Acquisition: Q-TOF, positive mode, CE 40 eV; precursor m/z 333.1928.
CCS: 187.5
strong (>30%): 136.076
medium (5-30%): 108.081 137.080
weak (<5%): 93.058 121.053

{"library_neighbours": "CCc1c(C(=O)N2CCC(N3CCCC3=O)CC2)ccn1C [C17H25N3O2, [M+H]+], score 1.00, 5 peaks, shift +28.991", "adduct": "[M+H]+", "formula": "C17H24N4O3", "smiles": "CCc1c(C(=O)NCC2CC(c3nc(C)no3)CC2O)ccn1C"}
